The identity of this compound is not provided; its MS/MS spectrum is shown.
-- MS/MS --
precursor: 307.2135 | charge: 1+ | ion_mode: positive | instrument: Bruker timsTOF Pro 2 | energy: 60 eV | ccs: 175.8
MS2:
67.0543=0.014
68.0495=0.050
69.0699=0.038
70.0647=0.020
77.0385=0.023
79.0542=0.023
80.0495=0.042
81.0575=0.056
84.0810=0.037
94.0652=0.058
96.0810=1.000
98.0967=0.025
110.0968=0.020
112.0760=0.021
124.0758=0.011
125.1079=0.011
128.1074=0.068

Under [M+H]+, neutral M equals 307.2135 - 1.0073 = 306.2062 Da.
Elemental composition C16H26N4O2 (+2.1 ppm, RDBE 6), picked from 11 formulas within 10 ppm.
Here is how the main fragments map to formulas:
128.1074 C7H14NO+, loss of C9H13N3O
96.0810 C6H10N+, loss of C10H17N3O2
94.0652 C6H8N+, loss of C10H19N3O2
81.0575 C5H7N+, loss of C11H20N3O2
80.0495 C5H6N+, loss of C11H21N3O2
69.0699 C5H9+, loss of C11H18N4O2
68.0495 C4H6N+, loss of C12H21N3O2
What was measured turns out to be CC1CN(C(=O)CN2CCCC2Cn2cccn2)CC(C)O1, i.e. C16H26N4O2.
